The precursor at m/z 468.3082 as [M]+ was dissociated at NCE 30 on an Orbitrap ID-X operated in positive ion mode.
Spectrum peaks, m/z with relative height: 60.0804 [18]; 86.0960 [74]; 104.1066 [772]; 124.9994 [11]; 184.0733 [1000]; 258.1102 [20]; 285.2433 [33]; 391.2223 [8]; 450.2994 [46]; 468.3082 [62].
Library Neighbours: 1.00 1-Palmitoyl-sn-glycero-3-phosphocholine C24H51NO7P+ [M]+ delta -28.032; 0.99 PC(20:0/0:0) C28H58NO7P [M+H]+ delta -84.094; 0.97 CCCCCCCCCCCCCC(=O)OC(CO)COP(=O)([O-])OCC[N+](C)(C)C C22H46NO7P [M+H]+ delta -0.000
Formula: C22H47NO7P+
Neutral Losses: H2O (water) to 450.2994, C5H14NO4P (phosphocholine) to 285.2433
Class: Lipids and lipid-like molecules > Glycerophospholipids
Np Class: Fatty acids; Glycerophospholipids; Glycerophosphocholines
Smiles: CCCCCCCCCCCCCC(=O)OCC(O)COP(=O)(O)OCC[N+](C)(C)C
Name: 1-Myristoyl-sn-glycero-3-phosphocholine
Reported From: Homo sapiens
